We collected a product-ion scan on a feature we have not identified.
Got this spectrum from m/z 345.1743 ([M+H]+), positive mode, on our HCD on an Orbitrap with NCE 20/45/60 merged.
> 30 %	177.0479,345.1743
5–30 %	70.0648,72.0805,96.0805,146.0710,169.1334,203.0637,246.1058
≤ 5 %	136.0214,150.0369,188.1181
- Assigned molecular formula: C18H24N4OS
- Connectivity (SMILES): CC(C)N1CCC(N2CCN(c3nc4ccccc4s3)CC2)C1=O
- Any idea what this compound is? 3-[4-(1,3-benzothiazol-2-yl)piperazin-1-yl]-1-(propan-2-yl)pyrrolidin-2-one
